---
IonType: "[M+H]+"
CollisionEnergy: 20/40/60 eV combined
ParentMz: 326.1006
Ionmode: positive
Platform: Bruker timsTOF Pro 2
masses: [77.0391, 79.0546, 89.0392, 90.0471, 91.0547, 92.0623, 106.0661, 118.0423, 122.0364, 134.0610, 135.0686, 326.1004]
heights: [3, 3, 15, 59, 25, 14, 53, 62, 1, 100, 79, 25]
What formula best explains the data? C16H14F3NO3. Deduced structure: NC(=O)c1ccc(COc2ccccc2OCC(F)(F)F)cc1. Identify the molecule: 4-{[2-(2,2,2-trifluoroethoxy)phenoxy]methyl}benzamide.
